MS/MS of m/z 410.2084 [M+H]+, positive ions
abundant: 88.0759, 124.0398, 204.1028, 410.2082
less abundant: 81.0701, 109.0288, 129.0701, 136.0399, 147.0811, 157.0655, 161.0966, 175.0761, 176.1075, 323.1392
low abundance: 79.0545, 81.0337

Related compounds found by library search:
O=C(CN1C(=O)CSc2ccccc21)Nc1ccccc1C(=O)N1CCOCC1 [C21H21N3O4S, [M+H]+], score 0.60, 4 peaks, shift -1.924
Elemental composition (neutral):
C23H27N3O4
Formula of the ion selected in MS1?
C23H28N3O4+
Enter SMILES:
N#Cc1cccc(OCc2ccoc2C(=O)NCC2(N3CCOCC3)CCCC2)c1
Which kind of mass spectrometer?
Bruker timsTOF Pro 2
Which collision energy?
20/40/60 eV combined
CCS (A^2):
192.5
